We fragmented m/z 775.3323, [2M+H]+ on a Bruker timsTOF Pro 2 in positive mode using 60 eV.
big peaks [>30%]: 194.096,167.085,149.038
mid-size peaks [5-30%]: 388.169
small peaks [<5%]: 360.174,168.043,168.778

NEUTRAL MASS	387.1617
FORMULA	C20H25N3O3S
FRAGMENTS	388.169 C20H26N3O3S+, 360.174 C19H26N3O2S+, 194.096 C6H16N3O2S+, 167.085 C5H15N2O2S+, 149.038 C4H9N2O2S+
SMILES	CN(C)S(=O)(=O)N1CCN(C(=O)Cc2ccc(-c3ccccc3)cc2)CC1
NAME	4-(2-{[1,1'-biphenyl]-4-yl}acetyl)-N,N-dimethylpiperazine-1-sulfonamide
